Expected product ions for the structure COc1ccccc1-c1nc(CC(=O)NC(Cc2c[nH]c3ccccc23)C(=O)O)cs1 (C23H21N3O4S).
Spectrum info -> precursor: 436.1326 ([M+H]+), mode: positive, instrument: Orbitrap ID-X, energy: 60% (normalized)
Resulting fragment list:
**over 30%** 204.0483,70.9950
**5 to 30%** 134.0603,232.0433,203.0709,146.0603,159.0920,170.0605,132.0810
**up to 5%** 118.0653,130.0654,44.9794,160.0761,217.0197,144.0811,188.0711
